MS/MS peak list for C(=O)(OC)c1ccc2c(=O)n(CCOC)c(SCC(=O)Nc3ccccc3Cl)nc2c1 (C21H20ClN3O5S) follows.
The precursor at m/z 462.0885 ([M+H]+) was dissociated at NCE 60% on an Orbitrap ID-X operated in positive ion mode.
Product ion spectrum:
peak_mz: 59.0490,140.0262,190.0499,208.0606,220.0067,249.0331,261.0330,263.0489,277.0284
abundance: 422,70,1000,297,94,96,26,28,132
